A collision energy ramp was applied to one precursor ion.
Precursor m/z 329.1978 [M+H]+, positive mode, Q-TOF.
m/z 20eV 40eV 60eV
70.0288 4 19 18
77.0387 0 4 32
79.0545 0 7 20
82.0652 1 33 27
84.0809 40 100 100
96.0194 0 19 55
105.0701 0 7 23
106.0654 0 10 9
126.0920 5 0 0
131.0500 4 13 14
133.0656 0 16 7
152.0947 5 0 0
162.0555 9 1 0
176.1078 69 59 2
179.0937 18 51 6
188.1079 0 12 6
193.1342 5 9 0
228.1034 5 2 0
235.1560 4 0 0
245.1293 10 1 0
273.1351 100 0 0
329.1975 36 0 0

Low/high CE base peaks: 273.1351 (C14H17N4O2+) / 84.0809 (C5H10N+).
1. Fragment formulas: 273.1351 C14H17N4O2+; 188.1079 C12H14NO+; 179.0937 C8H11N4O+; 176.1078 C11H14NO+; 133.0656 C9H9O+; 131.0500 C9H7O+; 106.0654 C7H8N+; 105.0701 C8H9+
2. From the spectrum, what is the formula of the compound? C18H24N4O2
3. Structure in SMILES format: CC(C)(C)n1cc(C(=O)N2CCCC2COc2ccccc2)nn1
